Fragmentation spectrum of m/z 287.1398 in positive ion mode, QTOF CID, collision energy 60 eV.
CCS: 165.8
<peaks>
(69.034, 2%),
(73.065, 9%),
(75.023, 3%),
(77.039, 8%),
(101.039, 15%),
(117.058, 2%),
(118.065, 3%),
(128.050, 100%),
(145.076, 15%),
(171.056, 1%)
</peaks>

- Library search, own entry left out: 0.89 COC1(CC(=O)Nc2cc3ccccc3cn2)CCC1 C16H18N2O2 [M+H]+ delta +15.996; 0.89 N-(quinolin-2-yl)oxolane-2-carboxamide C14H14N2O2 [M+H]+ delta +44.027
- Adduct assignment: [M+H]+
- Deduce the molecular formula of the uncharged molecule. C16H18N2O3
- Diagnostic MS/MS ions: 77.039 = phenyl
- Compound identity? methyl 4-[(isoquinolin-3-yl)carbamoyl]-3-methylbutanoate
- SMILES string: COC(=O)CC(C)CC(=O)Nc1cc2ccccc2cn1
